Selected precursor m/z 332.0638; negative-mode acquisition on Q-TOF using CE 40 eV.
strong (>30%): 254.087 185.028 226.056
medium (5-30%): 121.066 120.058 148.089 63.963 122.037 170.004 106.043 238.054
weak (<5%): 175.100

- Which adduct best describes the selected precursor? [M-H]-
- Neutral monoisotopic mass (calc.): 333.0705
- Precursor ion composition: C13H18NO5S2-
- Candidate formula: C13H19NO5S2
- Double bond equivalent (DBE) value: 5
- Which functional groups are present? methoxy, sulfonamide, benzene ring
- Output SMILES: COc1ccc(S(=O)(=O)NC2CS(=O)(=O)C2(C)C)c(C)c1
